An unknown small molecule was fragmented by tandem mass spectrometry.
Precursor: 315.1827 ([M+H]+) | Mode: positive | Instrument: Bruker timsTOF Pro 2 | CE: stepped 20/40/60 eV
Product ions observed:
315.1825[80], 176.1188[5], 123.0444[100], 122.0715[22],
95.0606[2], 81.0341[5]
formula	C17H22N4O2
smiles	Cc1cc(C(=O)NC2CCN(c3ncncc3C)CC2)c(C)o1
